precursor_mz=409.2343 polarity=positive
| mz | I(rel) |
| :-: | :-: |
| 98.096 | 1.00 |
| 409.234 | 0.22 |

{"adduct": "[M+H]+", "candidate_formulas": "C14H29F5N6O2 (-0.5 ppm), C22H28N6O2 (-0.9 ppm), C13H30FN10O2P (-1.1 ppm), C15H33FN8S2 (+4.1 ppm), C16H33ClN6O4 (+4.5 ppm); 40 CHNOPSFCl formulas within 5 ppm", "formula": "C22H28N6O2", "precursor_ion": "C22H29N6O2+", "fragments": "98.096 C6H12N+", "rdbe": "12", "groups": "amide, tertiary amine, benzene ring, piperidine, pyrrolidine, imidazole", "smiles": "CC(=O)N1CCC(c2nc(-c3ccc4c(c3)ncn4CCN3CCCC3)no2)CC1", "name": "1-[4-(3-{1-[2-(PYRROLIDIN-1-YL)ETHYL]-1H-1,3-BENZODIAZOL-5-YL}-1,2,4-OXADIAZOL-5-YL)PIPERIDIN-1-YL]ETHAN-1-ONE", "instrument": "Orbitrap ID-X", "collision_energy": "NCE 20"}
